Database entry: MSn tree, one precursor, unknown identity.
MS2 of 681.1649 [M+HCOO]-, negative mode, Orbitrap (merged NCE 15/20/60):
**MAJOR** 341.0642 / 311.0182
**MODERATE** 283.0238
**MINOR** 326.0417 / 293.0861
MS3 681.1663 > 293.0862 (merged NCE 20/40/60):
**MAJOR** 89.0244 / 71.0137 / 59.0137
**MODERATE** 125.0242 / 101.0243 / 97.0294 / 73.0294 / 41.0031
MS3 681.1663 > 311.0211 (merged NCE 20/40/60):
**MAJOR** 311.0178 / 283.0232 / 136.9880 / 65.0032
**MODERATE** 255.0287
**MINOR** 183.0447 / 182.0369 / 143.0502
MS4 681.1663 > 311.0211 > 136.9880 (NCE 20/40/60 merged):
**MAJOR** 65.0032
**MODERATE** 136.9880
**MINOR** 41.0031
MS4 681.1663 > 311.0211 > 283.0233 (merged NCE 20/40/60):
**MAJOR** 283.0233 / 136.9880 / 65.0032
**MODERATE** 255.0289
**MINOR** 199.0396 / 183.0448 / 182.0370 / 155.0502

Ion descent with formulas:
C30H33O18- -(C19H16O9)-> C11H17O9-
FORMULA: C29H32O16
SMILES: COc1c(OC2OC(COC3OCC(O)(CO)C3O)C(O)C(O)C2O)cc2occ(-c3ccc4c(c3)OCO4)c(=O)c2c1OC
